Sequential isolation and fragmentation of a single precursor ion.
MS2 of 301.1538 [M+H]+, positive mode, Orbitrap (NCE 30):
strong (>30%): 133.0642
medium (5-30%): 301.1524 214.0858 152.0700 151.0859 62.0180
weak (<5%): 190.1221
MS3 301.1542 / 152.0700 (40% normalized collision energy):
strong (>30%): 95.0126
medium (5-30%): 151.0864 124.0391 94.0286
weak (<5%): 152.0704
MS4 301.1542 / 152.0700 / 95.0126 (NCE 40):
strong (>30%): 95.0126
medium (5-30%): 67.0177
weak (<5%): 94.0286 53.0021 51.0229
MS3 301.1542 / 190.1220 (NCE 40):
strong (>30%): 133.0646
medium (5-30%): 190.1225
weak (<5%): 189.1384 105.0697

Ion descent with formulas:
C17H21N2O3+, minus C9H11NO gives C8H10NO2+, minus C3H7N gives C5H3O2+
C17H21N2O3+, minus C5H5NO2 gives C12H16NO+
Formula: C17H20N2O3
Smiles: Cc1ccc(C(=O)NCCCNC(=O)c2ccco2)cc1C
